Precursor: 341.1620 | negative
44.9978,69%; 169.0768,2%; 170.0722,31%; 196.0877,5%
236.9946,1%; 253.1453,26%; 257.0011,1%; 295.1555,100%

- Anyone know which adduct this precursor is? [M+HCOO]-
- Mass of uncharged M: 296.1637
- What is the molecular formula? C17H20N4O
- Exercise: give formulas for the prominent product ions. 295.1555 C17H19N4O-; 253.1453 C15H17N4-; 196.0877 C12H10N3-; 170.0722 C10H8N3-
- Mass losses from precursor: CH2O2 (formic acid from the adduct) to 295.1555
- Tentative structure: c1c(NC2CCN(C(C)=O)CC2)ncnc1-c1ccccc1
- What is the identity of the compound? 1-{4-[(6-phenylpyrimidin-4-yl)amino]piperidin-1-yl}ethan-1-one
- MS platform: Orbitrap ID-X
- Collision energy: NCE 15/20/60 merged
